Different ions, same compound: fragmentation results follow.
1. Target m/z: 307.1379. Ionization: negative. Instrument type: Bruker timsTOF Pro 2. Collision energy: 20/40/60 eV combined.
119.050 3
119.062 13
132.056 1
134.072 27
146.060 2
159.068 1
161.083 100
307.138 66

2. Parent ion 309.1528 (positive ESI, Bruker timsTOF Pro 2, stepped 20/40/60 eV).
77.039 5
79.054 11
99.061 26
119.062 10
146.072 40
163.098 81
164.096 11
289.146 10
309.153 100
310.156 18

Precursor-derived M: 308.1452 from 307.1379 as [M-H]-, 308.1455 from 309.1528 as [M+H]+.
FORMULA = C15H18F2N4O
FRAGMENTS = from the [M-H]- precursor, 161.083 C8H9N4-, 134.072 C7H8N3-
SMILES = Cc1[nH]c2ncnc(NC(=O)C3CCC(F)(F)CC3)c2c1C
NAME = N-{5,6-dimethyl-7H-pyrrolo[2,3-d]pyrimidin-4-yl}-4,4-difluorocyclohexane-1-carboxamide
